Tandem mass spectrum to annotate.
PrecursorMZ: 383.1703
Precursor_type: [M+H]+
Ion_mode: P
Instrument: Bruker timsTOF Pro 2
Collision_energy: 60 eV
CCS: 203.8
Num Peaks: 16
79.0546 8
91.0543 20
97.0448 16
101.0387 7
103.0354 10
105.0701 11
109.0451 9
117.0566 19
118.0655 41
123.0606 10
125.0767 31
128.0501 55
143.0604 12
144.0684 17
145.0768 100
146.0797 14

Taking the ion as [M+H]+, the neutral mass is 383.1703 - 1.0073 = 382.1630 Da.
Of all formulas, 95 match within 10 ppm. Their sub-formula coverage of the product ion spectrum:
C13H19FN10O3 +1.2 ppm, 100%
C20H25ClF2N2O +1.8 ppm, 96%
C19H25F2N2O2P +2.2 ppm, 96%
C18H24F2N4OS -2.3 ppm, 96%
C18H21F3N4O2 +3.6 ppm, 100%
Both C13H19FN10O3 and C18H21F3N4O2 rationalize the MS/MS pattern to the same extent, and the correct formula is C18H21F3N4O2 (+3.6 ppm, RDBE 9).
Peak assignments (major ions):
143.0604 C9H7N2+, loss of C9H15F3N2O2
118.0655 C8H8N+, loss of C10H14F3N3O2
105.0701 C8H9+, loss of C10H13F3N4O2
97.0448 C6H6F+, loss of C12H16F2N4O2
91.0543 C7H7+, loss of C11H15F3N4O2
Formula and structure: C18H21F3N4O2; O=C(CC1CCC(C(F)(F)F)CC1)Nc1ccc(-n2cc(CO)nn2)cc1
